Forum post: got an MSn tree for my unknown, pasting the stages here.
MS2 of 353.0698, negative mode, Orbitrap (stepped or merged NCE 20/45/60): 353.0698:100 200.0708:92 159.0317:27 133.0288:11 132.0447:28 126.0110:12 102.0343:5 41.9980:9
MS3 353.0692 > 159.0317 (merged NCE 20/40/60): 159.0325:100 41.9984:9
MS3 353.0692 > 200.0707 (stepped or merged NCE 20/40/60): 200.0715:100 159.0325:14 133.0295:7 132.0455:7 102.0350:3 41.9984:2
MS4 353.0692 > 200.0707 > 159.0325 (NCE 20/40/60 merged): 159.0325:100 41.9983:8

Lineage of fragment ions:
C19H14ClN2O3- -(C10H9ClNO)-> C9H5NO2-
C19H14ClN2O3- -(C7H4ClNO)-> C12H10NO2- -(C3H5)-> C9H5NO2-
adduct	[M-H]-
formula	C19H15ClN2O3
smiles	O=C(Nc1cccc(Cl)c1)c1oc2ccccc2c1NC(=O)C1CC1
